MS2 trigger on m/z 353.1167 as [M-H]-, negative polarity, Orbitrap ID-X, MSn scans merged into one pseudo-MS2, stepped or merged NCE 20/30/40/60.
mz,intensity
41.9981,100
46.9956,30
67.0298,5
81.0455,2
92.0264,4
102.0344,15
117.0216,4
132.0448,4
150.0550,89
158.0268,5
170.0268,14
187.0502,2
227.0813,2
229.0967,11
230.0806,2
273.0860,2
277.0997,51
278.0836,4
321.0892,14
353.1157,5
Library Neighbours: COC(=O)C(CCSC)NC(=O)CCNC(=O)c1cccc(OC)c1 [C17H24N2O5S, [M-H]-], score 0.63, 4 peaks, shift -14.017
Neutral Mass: 354.1249
Candidate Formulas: C9H16F6N6O2 (+0.2 ppm), C18H19N4O2P (-1.7 ppm), C12H16ClFN10 (+2.2 ppm), C16H22N2O5S (-2.7 ppm), C24H18O3 (-4.6 ppm); 46 CHNOPSFCl formulas within 5 ppm
Formula: C16H22N2O5S
Diagnostic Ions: 41.9981 = cyanate
Rdbe: 7
Smiles: COC(=O)C(CCSC)NC(=O)CNC(=O)c1ccc(OC)cc1
